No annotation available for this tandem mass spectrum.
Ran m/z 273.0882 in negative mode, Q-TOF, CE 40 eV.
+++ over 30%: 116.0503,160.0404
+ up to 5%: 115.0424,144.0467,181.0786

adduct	[M-H]-
formula	C14H14N2O4
smiles	O=C(O)C1COCCN1C(=O)c1ccc2[nH]ccc2c1
